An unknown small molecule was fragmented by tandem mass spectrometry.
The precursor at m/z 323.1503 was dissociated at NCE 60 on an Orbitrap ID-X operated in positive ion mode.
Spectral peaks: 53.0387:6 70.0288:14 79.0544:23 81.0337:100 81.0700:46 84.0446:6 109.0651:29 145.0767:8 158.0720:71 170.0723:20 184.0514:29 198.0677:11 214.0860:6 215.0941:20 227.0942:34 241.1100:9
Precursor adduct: [M+H]+. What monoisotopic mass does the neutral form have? 322.1430. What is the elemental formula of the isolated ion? C18H19N4O2+. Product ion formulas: 184.0514 C10H6N3O+, 158.0720 C9H8N3+, 145.0767 C9H9N2+, 109.0651 C7H9O+, 81.0700 C6H9+, 81.0337 C5H5O+, 79.0544 C6H7+, 70.0288 C3H4NO+. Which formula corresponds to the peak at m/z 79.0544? C6H7+. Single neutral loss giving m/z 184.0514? C8H13NO. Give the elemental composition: C18H18N4O2. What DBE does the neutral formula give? 12. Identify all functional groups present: benzene ring; furan; imidazole. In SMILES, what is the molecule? n1c(C2=C(O)CN(C(C)Cc3ccco3)C2=N)[nH]c2ccccc12.
